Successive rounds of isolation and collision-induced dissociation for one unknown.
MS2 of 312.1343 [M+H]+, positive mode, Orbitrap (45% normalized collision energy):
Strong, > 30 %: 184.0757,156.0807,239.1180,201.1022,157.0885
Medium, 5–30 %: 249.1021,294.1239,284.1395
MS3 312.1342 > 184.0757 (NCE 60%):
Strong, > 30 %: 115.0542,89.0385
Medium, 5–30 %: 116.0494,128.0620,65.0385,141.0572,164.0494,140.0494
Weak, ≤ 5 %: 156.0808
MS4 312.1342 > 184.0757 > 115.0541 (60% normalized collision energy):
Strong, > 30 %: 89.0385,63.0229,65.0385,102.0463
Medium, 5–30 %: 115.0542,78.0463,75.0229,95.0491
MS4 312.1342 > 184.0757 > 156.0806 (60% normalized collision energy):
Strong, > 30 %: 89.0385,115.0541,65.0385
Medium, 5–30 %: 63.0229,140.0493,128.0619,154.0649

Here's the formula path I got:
C17H18N3O3+ -(C5H8N2O2)-> C12H10NO+ -(CO)-> C11H10N+
{"formula": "C17H17N3O3", "smiles": "Cc1ccc2nc(C)cc(C(=O)NC3CCC(=O)NC3=O)c2c1"}
